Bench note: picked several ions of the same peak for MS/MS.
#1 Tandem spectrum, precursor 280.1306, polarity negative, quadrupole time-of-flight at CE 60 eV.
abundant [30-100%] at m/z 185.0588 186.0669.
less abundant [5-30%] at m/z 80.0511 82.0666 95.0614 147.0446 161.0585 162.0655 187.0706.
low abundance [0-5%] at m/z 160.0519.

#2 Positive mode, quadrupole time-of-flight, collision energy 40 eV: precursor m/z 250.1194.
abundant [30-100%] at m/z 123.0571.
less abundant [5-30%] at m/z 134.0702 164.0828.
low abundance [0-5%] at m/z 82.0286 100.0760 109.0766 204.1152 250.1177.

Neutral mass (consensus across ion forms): 281.1379 from 280.1306 as [M-H]-, 281.1383 from 250.1194 as [M+H-CH3OH]+
1. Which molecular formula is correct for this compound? C13H19N3O4
2. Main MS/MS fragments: from the [M+H-CH3OH]+ precursor, 164.0828 C8H10N3O+; 123.0571 C6H7N2O+
3. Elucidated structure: COCC1(C(=O)O)CCCN1C(=O)c1cn(C)nc1C
